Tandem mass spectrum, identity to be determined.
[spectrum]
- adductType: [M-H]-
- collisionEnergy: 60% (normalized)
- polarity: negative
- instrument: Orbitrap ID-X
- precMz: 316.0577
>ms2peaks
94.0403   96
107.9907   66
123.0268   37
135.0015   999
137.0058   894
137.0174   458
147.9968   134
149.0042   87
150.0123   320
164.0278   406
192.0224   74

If [M-H]- is correct, the neutral compound is 316.0577 + 1.0073 = 317.0650 Da.
At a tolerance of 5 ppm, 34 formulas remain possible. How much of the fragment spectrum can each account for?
C13H17FNO3PS -0.3 ppm, 84%
C14H17ClFNO2S -0.9 ppm, 97%
C12H13F2N3O3S +1.3 ppm, 100%
C15H15N3OS2 -2.1 ppm, 100%
C15H12FN3O2S +4.9 ppm, 100%
Candidate C15H15N3OS2 preferred (-2.1 ppm, RDBE 10); candidates such as C12H13F2N3O3S achieve the same coverage only with more heteroatom kinds.
Breaking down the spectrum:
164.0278 C7H6N3S-, loss of C8H8OS
150.0123 C6H4N3S-, loss of C9H10OS
149.0042 C6H3N3S-, loss of C9H11OS
147.9968 C6H2N3S-, loss of C9H12OS
137.0174 C6H5N2S-, loss of C9H9NOS
137.0058 C7H5OS-, loss of C8H9N3S
135.0015 C6H3N2S-, loss of C9H11NOS
Structural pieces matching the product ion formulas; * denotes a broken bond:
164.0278 *CNc1ncnc2ccsc12
150.0123 *Nc1ncnc2ccsc12
149.0042 *Nc1ncnc2ccsc12
147.9968 *Nc1ncnc2ccsc12
Annotation: CSc1ccc(C(O)CNc2ncnc3ccsc23)cc1, C15H15N3OS2
